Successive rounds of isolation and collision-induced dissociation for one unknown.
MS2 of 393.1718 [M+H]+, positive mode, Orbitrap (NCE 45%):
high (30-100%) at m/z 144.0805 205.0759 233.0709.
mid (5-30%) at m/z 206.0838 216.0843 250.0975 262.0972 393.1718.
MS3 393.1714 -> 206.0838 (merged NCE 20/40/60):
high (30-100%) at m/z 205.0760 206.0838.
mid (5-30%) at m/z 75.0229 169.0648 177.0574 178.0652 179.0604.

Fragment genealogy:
C25H21N4O+ -(C11H11N2O)-> C14H10N2+
Molecular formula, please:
C25H20N4O
Predicted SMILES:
O=C(NCCc1c[nH]c2ccccc12)c1cc(-c2ccncc2)nc2ccccc12
